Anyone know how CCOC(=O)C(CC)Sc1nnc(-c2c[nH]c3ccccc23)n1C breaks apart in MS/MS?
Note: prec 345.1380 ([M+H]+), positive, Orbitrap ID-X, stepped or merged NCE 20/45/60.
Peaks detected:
* mz: 117.0569, intensity: 10, id: C8H7N+
* mz: 133.0644, intensity: 52
* mz: 216.1384, intensity: 32
* mz: 229.0543, intensity: 36, id: C11H9N4S+
* mz: 230.0621, intensity: 20
* mz: 231.0700, intensity: 96, id: C11H11N4S+
* mz: 317.1072, intensity: 13, id: C15H17N4O2S+
* mz: 345.1378, intensity: 100, id: C17H21N4O2S+
